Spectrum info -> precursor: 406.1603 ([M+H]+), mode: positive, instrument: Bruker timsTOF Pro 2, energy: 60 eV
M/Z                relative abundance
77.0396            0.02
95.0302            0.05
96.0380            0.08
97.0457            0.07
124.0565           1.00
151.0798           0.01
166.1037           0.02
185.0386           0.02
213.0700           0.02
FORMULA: C20H24FN3O3S
RDBE: 10
GROUPS: amide; aniline nitrogen; sulfonamide; benzene ring; aryl fluoride
SMILES: CC(C)N(CC(=O)N1c2ccc(S(N)(=O)=O)cc2CC1C)c1ccc(F)cc1
